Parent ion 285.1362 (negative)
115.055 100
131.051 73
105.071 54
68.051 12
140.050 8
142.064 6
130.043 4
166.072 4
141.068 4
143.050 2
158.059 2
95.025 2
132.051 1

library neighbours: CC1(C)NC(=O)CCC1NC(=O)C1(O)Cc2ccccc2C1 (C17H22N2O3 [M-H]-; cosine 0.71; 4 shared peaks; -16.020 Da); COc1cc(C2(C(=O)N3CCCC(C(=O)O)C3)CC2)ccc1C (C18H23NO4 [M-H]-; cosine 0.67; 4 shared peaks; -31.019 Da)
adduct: [M-H]-
formula: C15H18N4O2
precursor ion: C15H17N4O2-
groups: amide, alcohol, benzene ring
smiles: CCn1nncc1C(=O)NCC1(O)Cc2ccccc2C1
name: 1-ethyl-N-[(2-hydroxy-2,3-dihydro-1H-inden-2-yl)methyl]-1H-1,2,3-triazole-5-carboxamide
instrument: Bruker timsTOF Pro 2
collision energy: 60 eV
ccs: 170.4
